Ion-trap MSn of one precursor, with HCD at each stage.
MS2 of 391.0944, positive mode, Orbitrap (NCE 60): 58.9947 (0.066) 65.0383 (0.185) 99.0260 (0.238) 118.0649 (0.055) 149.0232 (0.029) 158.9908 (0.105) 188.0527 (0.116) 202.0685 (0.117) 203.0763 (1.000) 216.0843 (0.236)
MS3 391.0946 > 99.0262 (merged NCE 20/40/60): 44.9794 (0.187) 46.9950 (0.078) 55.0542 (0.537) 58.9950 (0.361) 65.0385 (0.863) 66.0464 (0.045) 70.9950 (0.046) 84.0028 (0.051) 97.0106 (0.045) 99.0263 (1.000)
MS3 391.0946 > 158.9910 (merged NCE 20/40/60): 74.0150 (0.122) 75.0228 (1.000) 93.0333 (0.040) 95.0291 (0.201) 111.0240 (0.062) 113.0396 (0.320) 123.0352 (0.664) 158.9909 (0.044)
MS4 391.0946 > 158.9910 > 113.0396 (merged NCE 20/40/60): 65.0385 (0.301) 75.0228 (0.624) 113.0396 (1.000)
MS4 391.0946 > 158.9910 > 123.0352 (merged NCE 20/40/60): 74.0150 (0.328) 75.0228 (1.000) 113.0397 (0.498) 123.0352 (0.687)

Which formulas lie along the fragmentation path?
C19H20FN2O2S2+ -(C14H13FN2O2S)-> C5H7S+
C19H20FN2O2S2+ -(C13H16N2S)-> C6H4FO2S+
adduct	[M+H]+
formula	C19H19FN2O2S2
smiles	Cc1cccc(-c2nc(C)c(CCNS(=O)(=O)c3ccccc3F)s2)c1
